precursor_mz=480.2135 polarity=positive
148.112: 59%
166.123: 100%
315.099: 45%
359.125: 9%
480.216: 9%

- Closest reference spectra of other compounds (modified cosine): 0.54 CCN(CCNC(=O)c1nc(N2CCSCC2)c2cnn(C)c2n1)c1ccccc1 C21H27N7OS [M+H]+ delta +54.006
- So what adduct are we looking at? [M+H]+
- Formula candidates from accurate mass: C26H29N3O6 (+1.2 ppm), C22H36F2NO4PS (-1.8 ppm), C21H35ClF5NOS (+3.0 ppm), C13H34ClN9O6S (+4.4 ppm); 113 CHNOPSFCl formulas within 5 ppm
- Which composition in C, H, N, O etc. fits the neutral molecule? C26H29N3O6
- Hydrogen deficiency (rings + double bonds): 14
- Class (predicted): Organoheterocyclic compounds > Pyridines and derivatives > Hydropyridines
- SMILES: COC(=O)C1=C(C)NC(C)=C(C(=O)OCCN(C)Cc2ccccc2)C1c1cccc([N+](=O)[O-])c1
- Any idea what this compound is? Nicardipine
- Instrument: Orbitrap ID-X
- Energy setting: NCE 20
